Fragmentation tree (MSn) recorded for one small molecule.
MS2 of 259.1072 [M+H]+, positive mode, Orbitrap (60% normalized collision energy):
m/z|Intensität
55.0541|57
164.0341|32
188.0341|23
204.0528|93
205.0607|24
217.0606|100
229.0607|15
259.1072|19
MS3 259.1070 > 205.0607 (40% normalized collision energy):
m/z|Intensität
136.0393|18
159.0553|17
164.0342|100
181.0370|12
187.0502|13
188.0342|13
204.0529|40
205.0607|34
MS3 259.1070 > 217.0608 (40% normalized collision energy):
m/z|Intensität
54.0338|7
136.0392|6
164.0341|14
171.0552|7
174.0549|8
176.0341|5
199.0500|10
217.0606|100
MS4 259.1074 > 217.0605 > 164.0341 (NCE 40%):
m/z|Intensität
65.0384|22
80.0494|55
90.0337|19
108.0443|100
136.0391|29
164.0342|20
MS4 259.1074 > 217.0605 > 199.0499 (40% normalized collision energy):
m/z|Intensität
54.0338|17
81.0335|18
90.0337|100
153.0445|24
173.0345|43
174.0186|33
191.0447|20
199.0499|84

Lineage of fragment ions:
C14H15N2O3+ -(C4H6)-> C10H9N2O3+
C14H15N2O3+ -(C3H6)-> C11H9N2O3+ -(C3H3N)-> C8H6NO3+
C14H15N2O3+ -(C3H6)-> C11H9N2O3+ -(H2O)-> C11H7N2O2+
Question: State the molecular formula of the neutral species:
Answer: C14H14N2O3
Question: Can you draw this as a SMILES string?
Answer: O=C(O)c1ccc2c(=O)n3c(nc2c1)CCCCC3
